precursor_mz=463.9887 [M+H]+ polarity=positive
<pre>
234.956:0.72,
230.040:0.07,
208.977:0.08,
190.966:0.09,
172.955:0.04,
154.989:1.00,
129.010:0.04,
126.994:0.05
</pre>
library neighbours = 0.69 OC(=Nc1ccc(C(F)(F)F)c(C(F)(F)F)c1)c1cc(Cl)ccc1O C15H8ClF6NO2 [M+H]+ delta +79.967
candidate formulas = C23H8ClF2N3S2 (-0.4 ppm), C15H9ClF6NO5P (+0.7 ppm), C19H5ClF3N3O6 (-1.0 ppm), C19H11Cl2F4NO2S (-2.0 ppm), C12H16Cl2F4NO5PS (+3.1 ppm); 174 CHNOPSFCl formulas within 5 ppm
formula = C15H9ClF6NO5P
smiles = O=C(Nc1cc(C(F)(F)F)cc(C(F)(F)F)c1)c1cc(Cl)ccc1OP(=O)(O)O
instrument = Orbitrap ID-X
collision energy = NCE 60%
